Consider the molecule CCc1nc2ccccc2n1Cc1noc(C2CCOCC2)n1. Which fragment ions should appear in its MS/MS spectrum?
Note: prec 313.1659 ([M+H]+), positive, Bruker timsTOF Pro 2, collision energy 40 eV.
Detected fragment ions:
159.092: 999 <C10H11N2+>,
313.167: 987 <C17H21N4O2+>,
186.104: 670,
145.077: 610 <C9H9N2+>,
202.099: 289,
158.079: 138,
201.115: 134 <C11H13N4+>,
147.092: 110 <C9H11N2+>,
131.061: 83 <C8H7N2+>,
184.088: 78,
157.076: 78 <C10H9N2+>,
119.061: 54 <C7H7N2+>,
92.050: 40,
144.069: 38 <C9H8N2+>,
174.103: 31
